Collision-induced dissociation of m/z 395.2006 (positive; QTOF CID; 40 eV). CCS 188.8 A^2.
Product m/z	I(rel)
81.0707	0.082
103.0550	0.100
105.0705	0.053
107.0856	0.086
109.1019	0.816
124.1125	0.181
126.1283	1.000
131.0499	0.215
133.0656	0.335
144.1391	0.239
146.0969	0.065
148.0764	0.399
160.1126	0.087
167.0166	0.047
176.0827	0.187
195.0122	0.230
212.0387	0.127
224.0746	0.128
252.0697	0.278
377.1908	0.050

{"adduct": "[M+H]+", "fragments": "252.0697 C12H14NO3S+, 148.0764 C9H10NO+, 133.0656 C9H9O+, 126.1283 C8H16N+, 109.1019 C8H13+", "formula": "C20H30N2O4S", "groups": "amide, alcohol, sulfonamide, benzene ring", "smiles": "O=C(CCc1ccc(S(=O)(=O)NC2CC2)cc1)NCC1(CO)CCCCC1"}
